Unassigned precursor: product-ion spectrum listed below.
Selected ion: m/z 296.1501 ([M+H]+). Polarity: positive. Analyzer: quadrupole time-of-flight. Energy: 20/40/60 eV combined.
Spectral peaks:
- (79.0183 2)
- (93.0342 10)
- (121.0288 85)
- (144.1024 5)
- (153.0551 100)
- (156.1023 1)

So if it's [M+H]+, the molecule itself is 296.1501 - 1.0073 = 295.1428 Da.
For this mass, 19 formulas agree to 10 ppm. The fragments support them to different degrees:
C8H21N7O3S +0.6 ppm, 94%
C15H21NO5 +2.9 ppm, 100%
C13H23F2NO2S +3.6 ppm, 57%
C13H18FN5O2 -5.5 ppm, 100%
C14H22N3O2P -7.3 ppm, 100%
Result: C15H21NO5 (+2.9 ppm, RDBE 6). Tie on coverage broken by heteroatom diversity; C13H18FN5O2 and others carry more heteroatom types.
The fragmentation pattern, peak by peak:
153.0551 C8H9O3+, loss of C7H13NO2
144.1024 C7H14NO2+, loss of C8H8O3
121.0288 C7H5O2+, loss of C8H17NO3
93.0342 C6H5O+, loss of C9H17NO4
Portions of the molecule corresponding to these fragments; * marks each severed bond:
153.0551 *Cc1cc(C(=O)OC)c(C)o1
144.1024 *N(C)C(=O)C1(CO)CCC1
121.0288 *Cc1cc(C(*)=O)c(C)o1
93.0342 *Cc1cc(*)c(C)o1
In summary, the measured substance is COC(=O)c1cc(CN(C)C(=O)C2(CO)CCC2)oc1C, of composition C15H21NO5.
